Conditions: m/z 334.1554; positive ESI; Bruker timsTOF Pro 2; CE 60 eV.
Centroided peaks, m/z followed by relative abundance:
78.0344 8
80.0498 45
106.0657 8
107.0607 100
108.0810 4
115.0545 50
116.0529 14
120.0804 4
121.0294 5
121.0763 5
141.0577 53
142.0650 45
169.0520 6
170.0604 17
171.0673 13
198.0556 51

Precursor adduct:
[M+H]+
m/z 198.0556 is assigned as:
C12H8NO2+
Identify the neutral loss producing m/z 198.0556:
C8H12N2
What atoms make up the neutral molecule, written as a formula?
C20H19N3O2
Degrees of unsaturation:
13
Deduced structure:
CCC(NC(=O)c1ccc(Oc2cccnc2)cc1)c1ccncc1
